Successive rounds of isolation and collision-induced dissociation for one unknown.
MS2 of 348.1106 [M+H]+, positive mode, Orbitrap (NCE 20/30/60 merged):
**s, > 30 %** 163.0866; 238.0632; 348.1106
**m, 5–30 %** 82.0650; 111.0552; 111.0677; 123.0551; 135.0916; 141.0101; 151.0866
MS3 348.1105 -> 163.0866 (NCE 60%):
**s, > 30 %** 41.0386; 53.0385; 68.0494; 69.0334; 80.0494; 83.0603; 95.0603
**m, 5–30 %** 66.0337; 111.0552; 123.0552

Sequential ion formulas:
C17H19ClN3O3+ -(C8H8ClNO2)-> C9H11N2O+
1. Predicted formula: C17H18ClN3O3
2. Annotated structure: Cc1ccc(=O)n(CC2CN(C(=O)COc3cccc(Cl)c3)C2)n1
